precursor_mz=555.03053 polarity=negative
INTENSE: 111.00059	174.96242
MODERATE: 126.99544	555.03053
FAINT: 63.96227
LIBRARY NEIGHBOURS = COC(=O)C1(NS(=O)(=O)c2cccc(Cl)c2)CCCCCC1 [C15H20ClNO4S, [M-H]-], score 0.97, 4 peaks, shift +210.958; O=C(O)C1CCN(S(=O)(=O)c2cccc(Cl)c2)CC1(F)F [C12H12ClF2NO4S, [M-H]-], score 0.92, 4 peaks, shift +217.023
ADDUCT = [M+Cl]-
NEUTRAL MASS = 520.0595
CANDIDATE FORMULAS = C18H17FN2O15 (-0.3 ppm), C26H13ClN8OS (-2.0 ppm), C26H24Cl2FO2PS (+3.0 ppm), C20H17ClF4N4O4S (+3.1 ppm); 335 CHNOPSFCl formulas within 5 ppm
FORMULA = C20H17ClF4N4O4S
GROUPS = amide; sulfonamide; benzene ring; trifluoromethyl; aryl fluoride; aryl chloride
SMILES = NC(=O)C(CCC(F)(F)F)N(Cc1ccc(-c2ncon2)cc1F)S(=O)(=O)c1ccc(Cl)cc1
NAME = Avagacestat
INSTRUMENT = Orbitrap ID-X, MSn scans merged into one pseudo-MS2
COLLISION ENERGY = stepped or merged NCE 15/20/40/60
